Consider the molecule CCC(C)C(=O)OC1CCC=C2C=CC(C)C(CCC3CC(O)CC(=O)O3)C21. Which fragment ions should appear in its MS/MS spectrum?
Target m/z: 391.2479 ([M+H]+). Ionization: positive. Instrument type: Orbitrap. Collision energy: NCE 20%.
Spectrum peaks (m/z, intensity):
159.117, 701 / 185.133, 999 / 211.148, 484 / 225.164, 187 / 229.159, 649 / 235.148, 166 / 253.159, 202 / 271.169, 163
